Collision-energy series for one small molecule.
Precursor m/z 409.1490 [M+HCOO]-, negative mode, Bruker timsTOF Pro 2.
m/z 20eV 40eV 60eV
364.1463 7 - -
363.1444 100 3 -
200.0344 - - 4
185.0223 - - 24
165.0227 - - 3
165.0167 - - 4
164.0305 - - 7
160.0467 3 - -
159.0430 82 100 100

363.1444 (C18H18F3N4O-) rules the low-energy spectrum, and 159.0430 (C8H6F3-) rules the high-energy one.
1. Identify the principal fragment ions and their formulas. 363.1444 C18H18F3N4O-, 185.0223 C9H4F3O-, 159.0430 C8H6F3-
2. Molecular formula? C18H19F3N4O
3. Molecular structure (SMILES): C(=O)(Cc1ccc(C(F)(F)F)cc1)NC1CCN(c2ncccn2)CC1
